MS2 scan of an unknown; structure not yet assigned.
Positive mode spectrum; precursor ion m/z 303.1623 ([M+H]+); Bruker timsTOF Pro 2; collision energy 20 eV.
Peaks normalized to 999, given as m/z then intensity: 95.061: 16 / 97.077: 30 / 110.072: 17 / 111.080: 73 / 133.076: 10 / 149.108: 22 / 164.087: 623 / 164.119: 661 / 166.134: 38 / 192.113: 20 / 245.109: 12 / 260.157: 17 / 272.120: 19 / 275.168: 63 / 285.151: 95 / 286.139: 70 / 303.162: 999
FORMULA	C16H19FN4O
SMILES	Cc1c(NC2CCCN(c3ccccc3F)C2=O)cnn1C
